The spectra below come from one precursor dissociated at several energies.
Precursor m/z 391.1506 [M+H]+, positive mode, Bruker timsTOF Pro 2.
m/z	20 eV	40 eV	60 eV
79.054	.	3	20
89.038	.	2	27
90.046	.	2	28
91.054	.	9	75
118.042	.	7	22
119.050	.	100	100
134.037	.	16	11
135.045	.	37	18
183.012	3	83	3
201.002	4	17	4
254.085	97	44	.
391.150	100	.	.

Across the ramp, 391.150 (C17H25F2N2O4S+) is the base peak at the low end and 119.050 (C8H7O+) at the high end.
Q: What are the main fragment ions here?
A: 119.050 C8H7O+; 118.042 C8H6O+; 91.054 C7H7+; 90.046 C7H6+; 89.038 C7H5+
Q: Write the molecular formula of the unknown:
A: C17H24F2N2O4S
Q: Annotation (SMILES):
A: N1(C(=O)c2cc(S(=O)(=O)N(CC)CC)ccc2C)CCC(OC(F)F)C1
